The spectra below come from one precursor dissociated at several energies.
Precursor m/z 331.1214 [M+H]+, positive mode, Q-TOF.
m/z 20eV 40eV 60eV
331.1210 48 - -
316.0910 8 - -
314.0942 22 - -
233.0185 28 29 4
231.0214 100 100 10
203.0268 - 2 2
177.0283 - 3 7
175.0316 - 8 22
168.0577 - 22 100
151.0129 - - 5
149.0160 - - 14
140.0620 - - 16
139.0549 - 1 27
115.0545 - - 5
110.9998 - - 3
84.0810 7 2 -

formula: C18H19ClN2O2
smiles: NC1CCCN(C(=O)c2ccc(Oc3cccc(Cl)c3)cc2)C1
